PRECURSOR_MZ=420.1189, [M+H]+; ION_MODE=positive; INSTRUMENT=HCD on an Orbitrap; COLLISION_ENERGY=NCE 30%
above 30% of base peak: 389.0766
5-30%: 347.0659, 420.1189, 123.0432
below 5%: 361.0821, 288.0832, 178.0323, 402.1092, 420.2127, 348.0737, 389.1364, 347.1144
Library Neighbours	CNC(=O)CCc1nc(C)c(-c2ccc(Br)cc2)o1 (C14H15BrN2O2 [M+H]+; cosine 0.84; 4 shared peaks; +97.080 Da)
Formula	C20H19F2N3O3S
Fragments	389.0766 C19H15F2N2O3S+; 361.0821 C18H15F2N2O2S+; 347.0659 C17H13F2N2O2S+
Smiles	CNC(=O)CSc1ncc(-c2ccc(OC)cc2)n1-c1ccc(OC(F)F)cc1
